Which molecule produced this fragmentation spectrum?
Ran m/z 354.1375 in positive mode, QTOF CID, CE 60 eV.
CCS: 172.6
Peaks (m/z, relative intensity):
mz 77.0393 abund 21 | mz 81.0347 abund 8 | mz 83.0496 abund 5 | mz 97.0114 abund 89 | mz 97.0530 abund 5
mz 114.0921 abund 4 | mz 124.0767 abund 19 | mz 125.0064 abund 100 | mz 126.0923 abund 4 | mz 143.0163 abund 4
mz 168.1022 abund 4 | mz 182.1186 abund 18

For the [M+H]+ case the neutral comes to 354.1375 - 1.0073 = 353.1302 Da.
The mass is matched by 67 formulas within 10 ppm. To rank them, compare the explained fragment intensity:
C10H23N7O3S2 -0.4 ppm, 100%
C15H17F2N5O3 +0.8 ppm, 100%
C17H23NO5S +1.5 ppm, 100%
C18H19N5OS -2.3 ppm, 100%
C12H18F3N5O4 -2.5 ppm, 100%
Spectrum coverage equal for C17H23NO5S and C10H23N7O3S2. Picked C17H23NO5S, +1.5 ppm, RDBE 7.
Explaining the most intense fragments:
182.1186 C10H16NO2+, loss of C7H8O3S
126.0923 C7H12NO+, loss of C10H12O4S
125.0064 C6H5OS+, loss of C11H19NO4
124.0767 C7H10NO+, loss of C10H14O4S
97.0530 C5H7NO+, loss of C12H17O4S
97.0114 C5H5S+, loss of C12H19NO5
83.0496 C5H7O+, loss of C12H17NO4S
81.0347 C5H5O+, loss of C12H19NO4S
77.0393 C6H5+, loss of C11H19NO5S; phenyl
Fragment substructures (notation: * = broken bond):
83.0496 *C1(*)CCOCC1
81.0347 *C1(*)CCOCC1
77.0393 *c1ccccc1
So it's CC1COCCN1C(=O)C1(S(=O)(=O)c2ccccc2)CCOCC1, which fits C17H23NO5S.
